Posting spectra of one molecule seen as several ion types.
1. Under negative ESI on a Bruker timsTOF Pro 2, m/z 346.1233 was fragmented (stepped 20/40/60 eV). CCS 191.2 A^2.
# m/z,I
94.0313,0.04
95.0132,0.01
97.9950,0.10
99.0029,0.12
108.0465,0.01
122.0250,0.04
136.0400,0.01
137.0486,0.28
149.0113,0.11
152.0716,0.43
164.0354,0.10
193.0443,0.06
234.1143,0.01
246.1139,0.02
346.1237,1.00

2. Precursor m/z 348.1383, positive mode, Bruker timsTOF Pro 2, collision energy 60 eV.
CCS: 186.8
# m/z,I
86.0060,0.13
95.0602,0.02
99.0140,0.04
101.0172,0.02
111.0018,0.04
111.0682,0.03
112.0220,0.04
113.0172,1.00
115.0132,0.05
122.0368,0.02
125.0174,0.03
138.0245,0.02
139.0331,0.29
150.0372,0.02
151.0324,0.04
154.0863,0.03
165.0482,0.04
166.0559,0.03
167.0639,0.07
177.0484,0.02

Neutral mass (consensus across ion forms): 347.1306 from 346.1233 as [M-H]-, 347.1310 from 348.1383 as [M+H]+
Proposed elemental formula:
C17H21N3O3S
What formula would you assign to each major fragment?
from the [M+H]+ precursor, 167.0639 C8H11N2S+; 139.0331 C6H7N2S+; 113.0172 C4H5N2S+; 111.0018 C4H3N2S+; 86.0060 C3H4NS+
Compound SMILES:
COc1cc(NC(=O)C2CCN(c3nccs3)CC2)cc(OC)c1
